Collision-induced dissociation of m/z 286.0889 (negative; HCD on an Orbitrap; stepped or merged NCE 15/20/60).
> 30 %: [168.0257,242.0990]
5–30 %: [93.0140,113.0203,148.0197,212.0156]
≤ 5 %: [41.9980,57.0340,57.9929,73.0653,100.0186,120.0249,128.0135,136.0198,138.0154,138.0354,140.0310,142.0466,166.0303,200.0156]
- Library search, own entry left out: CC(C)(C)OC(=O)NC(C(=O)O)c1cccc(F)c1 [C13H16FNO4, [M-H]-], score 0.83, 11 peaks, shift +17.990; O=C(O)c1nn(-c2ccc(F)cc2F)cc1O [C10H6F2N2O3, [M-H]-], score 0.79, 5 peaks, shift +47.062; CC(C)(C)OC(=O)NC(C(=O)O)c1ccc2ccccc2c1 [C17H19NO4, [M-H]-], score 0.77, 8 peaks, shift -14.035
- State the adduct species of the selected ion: [M-H]-
- Possible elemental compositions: C16H14FNO3 (+1.4 ppm), C14H16F3NS (+2.2 ppm), C13H15F2NO4 (-2.6 ppm); 17 CHNOPSFCl formulas within 5 ppm
- What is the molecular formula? C13H15F2NO4
- Structure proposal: CC(C)(C)OC(=O)NC(C(=O)O)c1ccc(F)cc1F
